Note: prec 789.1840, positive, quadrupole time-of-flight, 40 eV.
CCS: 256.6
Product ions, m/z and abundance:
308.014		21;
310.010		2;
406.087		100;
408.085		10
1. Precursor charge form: [2M+Na]+
2. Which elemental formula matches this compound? C16H21N3O4S2
3. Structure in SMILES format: COC1(c2noc(C3CCCN3S(=O)(=O)c3cccs3)n2)CCCC1
